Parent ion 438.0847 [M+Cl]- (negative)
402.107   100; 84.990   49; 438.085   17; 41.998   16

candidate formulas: C15H22FN5O3S2 (+1.2 ppm), C20H16F3N3O3 (+2.3 ppm), C18H27ClNO3PS (+3.8 ppm); 86 CHNOPSFCl formulas within 5 ppm
formula: C20H16F3N3O3
fragments: 402.107 C20H15F3N3O3-; 84.990 CF3O-; 41.998 CNO-
smiles: O=C1NCCN(C(=O)c2ccc3cc[nH]c3c2)C1c1ccc(OC(F)(F)F)cc1
instrument: Orbitrap ID-X
collision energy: stepped or merged NCE 15/20/60
